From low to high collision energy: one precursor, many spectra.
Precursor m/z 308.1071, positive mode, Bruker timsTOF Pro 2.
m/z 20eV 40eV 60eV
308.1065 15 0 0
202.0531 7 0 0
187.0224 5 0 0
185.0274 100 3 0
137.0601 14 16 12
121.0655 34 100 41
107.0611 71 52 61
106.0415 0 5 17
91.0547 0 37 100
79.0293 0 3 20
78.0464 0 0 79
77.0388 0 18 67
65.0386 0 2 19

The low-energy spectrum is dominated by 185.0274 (C8H9O3S+), the high-energy spectrum by 91.0547 (C7H7+).
ADDUCT: [M+H]+
FRAGMENTS: 185.0274 C8H9O3S+, 121.0655 C8H9O+, 107.0611 C6H7N2+, 106.0415 C5H4N3+, 91.0547 C7H7+, 79.0293 C4H3N2+, 78.0464 C6H6+, 77.0388 C6H5+
FORMULA: C14H17N3O3S
SMILES: COc1ccc(S(=O)(=O)NC(C)c2cnccn2)c(C)c1
NAME: 4-methoxy-2-methyl-N-[(1R)-1-(pyrazin-2-yl)ethyl]benzene-1-sulfonamide
